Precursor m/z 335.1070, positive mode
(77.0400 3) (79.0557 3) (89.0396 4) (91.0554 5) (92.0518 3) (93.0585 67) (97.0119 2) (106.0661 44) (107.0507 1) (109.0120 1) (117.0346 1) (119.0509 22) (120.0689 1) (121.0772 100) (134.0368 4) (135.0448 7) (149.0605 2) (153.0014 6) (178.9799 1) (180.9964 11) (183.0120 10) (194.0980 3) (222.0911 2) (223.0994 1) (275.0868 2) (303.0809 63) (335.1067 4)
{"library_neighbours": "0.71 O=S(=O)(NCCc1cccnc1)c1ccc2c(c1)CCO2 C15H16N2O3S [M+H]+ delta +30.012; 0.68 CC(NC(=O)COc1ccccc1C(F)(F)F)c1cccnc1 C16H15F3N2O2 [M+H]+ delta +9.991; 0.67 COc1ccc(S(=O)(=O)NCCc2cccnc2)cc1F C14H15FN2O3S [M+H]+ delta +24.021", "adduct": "[M+H]+", "formula": "C16H18N2O4S", "fragments": "303.0809 C15H15N2O3S+; 180.9964 C8H5O3S+; 121.0772 C7H9N2+; 106.0661 C7H8N+; 93.0585 C6H7N+", "groups": "ester, methoxy, sulfonamide, benzene ring, pyridine", "smiles": "COC(=O)c1cccc(S(=O)(=O)NCc2ccc(C)nc2)c1C", "instrument": "Bruker timsTOF Pro 2", "collision_energy": "40 eV", "ccs": "167.0"}
